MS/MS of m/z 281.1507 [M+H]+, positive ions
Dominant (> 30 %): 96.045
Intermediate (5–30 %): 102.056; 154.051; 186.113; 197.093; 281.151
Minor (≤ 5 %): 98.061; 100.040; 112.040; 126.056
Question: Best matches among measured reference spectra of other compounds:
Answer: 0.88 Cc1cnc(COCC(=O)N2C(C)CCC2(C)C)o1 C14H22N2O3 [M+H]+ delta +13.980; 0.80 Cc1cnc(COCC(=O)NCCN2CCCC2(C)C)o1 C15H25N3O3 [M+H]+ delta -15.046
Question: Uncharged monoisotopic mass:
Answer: 280.1423
Question: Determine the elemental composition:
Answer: C14H20N2O4
Question: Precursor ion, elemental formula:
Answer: C14H21N2O4+
Question: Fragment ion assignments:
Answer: 197.093 C9H13N2O3+, 186.113 C9H16NO3+, 154.051 C7H8NO3+, 102.056 C4H8NO2+, 96.045 C5H6NO+
Question: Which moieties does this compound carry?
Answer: amide, morpholine
Question: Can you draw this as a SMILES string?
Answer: Cc1cnc(COCC(=O)N2CCOCC23CCC3)o1
Question: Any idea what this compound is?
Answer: 2-[(5-methyl-1,3-oxazol-2-yl)methoxy]-1-{8-oxa-5-azaspiro[3.5]nonan-5-yl}ethan-1-one
Question: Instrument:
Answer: Bruker timsTOF Pro 2
Question: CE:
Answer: 20/40/60 eV combined
